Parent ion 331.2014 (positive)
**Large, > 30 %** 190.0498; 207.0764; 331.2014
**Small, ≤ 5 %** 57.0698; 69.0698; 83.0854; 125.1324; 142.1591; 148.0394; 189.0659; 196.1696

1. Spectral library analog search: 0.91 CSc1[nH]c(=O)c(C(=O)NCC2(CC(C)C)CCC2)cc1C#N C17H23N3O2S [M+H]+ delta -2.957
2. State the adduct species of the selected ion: [M+H]+
3. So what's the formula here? C19H26N2O3
4. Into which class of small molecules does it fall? Benzoxazolones
5. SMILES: C(Cn1c(=O)oc2ccccc21)C(=O)NC1CC(C)CC(C)(C)C1
6. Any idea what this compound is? 3-(2-oxo-1,3-benzoxazol-3(2H)-yl)-N-(3,3,5-trimethylcyclohexyl)propanamide
7. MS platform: Orbitrap ID-X
8. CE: NCE 20%
